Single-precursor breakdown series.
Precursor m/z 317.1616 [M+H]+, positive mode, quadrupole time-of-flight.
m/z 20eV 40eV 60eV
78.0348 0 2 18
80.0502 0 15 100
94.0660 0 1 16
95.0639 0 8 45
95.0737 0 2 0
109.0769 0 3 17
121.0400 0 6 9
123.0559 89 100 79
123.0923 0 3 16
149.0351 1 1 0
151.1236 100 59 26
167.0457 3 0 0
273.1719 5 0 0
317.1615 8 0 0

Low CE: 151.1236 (C9H15N2+) most intense. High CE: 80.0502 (C5H6N+) most intense.
formula: C16H20N4O3
smiles: c1(C)nn(C)c(C)c1C(CC)NC(=O)c1cc(C(=O)O)ccn1
